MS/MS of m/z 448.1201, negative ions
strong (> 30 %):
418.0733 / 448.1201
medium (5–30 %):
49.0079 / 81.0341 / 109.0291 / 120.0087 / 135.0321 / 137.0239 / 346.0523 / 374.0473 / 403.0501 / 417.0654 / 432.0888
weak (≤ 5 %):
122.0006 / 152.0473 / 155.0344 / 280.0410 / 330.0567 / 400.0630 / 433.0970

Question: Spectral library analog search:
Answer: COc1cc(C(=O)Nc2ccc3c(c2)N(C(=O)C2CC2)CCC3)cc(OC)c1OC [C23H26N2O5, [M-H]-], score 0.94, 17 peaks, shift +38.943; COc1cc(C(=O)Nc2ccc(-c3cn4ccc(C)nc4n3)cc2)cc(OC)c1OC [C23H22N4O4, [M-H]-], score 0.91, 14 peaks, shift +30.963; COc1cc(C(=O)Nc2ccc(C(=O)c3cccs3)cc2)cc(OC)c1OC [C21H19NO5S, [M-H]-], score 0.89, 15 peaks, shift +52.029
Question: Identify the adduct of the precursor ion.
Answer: [M-H]-
Question: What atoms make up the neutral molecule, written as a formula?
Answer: C25H20FNO6
Question: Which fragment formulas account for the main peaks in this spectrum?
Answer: 432.0888 C24H15FNO6-, 418.0733 C23H13FNO6-, 417.0654 C23H12FNO6-
Question: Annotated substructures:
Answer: amide; methoxy; benzene ring; aryl fluoride
Question: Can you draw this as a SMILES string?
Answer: COc1cc(C(=O)Nc2ccc3oc(-c4ccccc4F)cc(=O)c3c2)cc(OC)c1OC
Question: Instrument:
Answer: Orbitrap ID-X
Question: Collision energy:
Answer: NCE 20/45/60 merged
